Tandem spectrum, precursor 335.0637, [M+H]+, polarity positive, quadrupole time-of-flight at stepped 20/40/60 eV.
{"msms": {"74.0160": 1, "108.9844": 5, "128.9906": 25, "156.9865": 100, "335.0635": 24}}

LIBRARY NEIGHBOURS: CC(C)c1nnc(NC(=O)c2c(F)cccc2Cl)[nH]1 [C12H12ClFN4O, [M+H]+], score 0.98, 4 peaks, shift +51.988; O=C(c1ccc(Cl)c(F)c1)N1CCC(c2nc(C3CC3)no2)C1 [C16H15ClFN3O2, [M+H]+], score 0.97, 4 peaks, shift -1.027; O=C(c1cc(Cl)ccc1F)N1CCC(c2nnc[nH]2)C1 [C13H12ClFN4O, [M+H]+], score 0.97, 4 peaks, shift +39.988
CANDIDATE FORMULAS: C9H9F3N8OS (-2.4 ppm), C13H16ClFN2O3S (+3.0 ppm), C14H8F6N2O (+7.0 ppm); 111 CHNOPSFCl formulas within 10 ppm
FORMULA: C13H16ClFN2O3S
FRAGMENTS: 128.9906 C6H3ClF+, 108.9844 C6H2Cl+
SMILES: CC1CN(C(=O)c2cccc(Cl)c2F)CCN1S(C)(=O)=O
NAME: (2S)-4-(3-chloro-2-fluorobenzoyl)-1-methanesulfonyl-2-methylpiperazine
